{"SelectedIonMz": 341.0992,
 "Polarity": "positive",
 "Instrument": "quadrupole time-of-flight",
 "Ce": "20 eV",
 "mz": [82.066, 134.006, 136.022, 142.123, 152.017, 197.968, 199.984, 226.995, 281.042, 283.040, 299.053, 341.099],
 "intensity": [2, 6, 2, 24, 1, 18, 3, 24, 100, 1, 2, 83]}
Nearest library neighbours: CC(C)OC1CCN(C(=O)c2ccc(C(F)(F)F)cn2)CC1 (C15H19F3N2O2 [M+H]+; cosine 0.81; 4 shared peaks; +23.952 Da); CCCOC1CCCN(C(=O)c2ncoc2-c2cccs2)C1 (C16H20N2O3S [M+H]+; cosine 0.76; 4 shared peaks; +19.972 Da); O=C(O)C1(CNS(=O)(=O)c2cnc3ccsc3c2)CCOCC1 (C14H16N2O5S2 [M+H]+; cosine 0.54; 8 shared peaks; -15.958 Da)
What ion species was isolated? [M+H]+
Neutral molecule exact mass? 340.0915
Formula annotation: C15H20N2O3S2
Which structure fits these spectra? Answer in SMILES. CCCOC1CCCN(S(=O)(=O)c2cnc3ccsc3c2)C1
